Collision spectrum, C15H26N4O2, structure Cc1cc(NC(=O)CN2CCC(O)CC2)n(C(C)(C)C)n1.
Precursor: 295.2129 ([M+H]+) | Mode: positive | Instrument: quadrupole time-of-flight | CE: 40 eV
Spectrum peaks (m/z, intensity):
ms2 = [(96.0814,0.051,"C6H10N+"),(110.0719,0.058,"C5H8N3+"),(114.0918,1.000,"C6H12NO+"),(138.0667,0.032,"C6H8N3O+"),(239.1512,0.026,"C11H19N4O2+")]
Ion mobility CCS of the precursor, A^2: 177.2
